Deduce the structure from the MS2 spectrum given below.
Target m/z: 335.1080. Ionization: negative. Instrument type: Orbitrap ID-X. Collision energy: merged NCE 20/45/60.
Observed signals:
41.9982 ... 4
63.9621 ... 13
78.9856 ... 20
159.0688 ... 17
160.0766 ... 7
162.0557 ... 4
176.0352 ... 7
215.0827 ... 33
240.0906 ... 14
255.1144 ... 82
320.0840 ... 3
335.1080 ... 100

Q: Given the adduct [M-H]-, what is the neutral mass? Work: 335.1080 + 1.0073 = 336.1153 Da.
Exam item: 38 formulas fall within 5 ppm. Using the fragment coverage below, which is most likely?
C9H20N8O2S2 +0.6 ppm, 88%
C11H15F3N6O3 -1.5 ppm, 84%
C8H22ClFN6O3S +1.8 ppm, 92%
C16H20N2O4S +2.7 ppm, 100%
Going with C16H20N2O4S here - most fragments fit it, +2.7 ppm off, RDBE 8.
Main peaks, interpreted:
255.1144 C15H15N2O2-, loss of CH4O2S
240.0906 C14H12N2O2-, loss of C2H7O2S
215.0827 C12H11N2O2-, loss of C4H8O2S
159.0688 C10H9NO-, loss of C6H10NO3S
78.9856 CH3O2S-, loss of C15H16N2O2
The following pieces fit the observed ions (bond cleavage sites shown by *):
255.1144 *C1CCN(C(=O)c2ccc3c(c2)C(C)(C)C(=O)N3)C1
159.0688 *c1ccc2c(c1)C(C)(C)C(=O)N2
78.9856 *S(C)(=O)=O
In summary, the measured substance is CC1(C)C(=O)Nc2ccc(C(=O)N3CCC(S(C)(=O)=O)C3)cc21, of composition C16H20N2O4S.
